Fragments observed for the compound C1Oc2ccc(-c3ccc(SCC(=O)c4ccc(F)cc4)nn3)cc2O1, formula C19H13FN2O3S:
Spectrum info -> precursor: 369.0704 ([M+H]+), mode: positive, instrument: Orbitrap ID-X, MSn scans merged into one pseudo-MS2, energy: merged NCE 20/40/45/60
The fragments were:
#Peak m/z, Abund, ion
369.0700, 100, C19H14FN2O3S+
246.0459, 6, C12H10N2O2S+
245.0381, 7, C12H9N2O2S+
232.0303, 20, C11H8N2O2S+
203.0161, 4, 
201.0659, 6, C11H9N2O2+
199.0502, 3, C11H7N2O2+
159.0440, 2, 
146.0362, 9, 
146.0185, 2, 
145.0283, 5, 
143.0603, 2, C9H7N2+
123.0349, 12, 
123.0240, 51, C7H4FO+
113.0396, 8, 
109.0448, 26, C7H6F+
83.0291, 3, 
75.0229, 17, C6H3+
74.0150, 3, C6H2+
